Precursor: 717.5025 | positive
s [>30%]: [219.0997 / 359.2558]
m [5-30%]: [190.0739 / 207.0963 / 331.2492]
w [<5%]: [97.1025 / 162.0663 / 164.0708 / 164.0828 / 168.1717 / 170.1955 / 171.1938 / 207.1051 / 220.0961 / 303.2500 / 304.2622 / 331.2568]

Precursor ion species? [2M+H]+
Monoisotopic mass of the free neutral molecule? 358.2481
Which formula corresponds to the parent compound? C19H30N6O
functional_groups: amide, pyrrolidine, pyrazole
Structure, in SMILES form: Cc1c(C(=O)N2CCC(CC(C)(C)C)C2(C)C)nnn1-c1cnn(C)c1
Instrument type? Bruker timsTOF Pro 2
Energy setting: 40 eV
CCS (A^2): 289.8
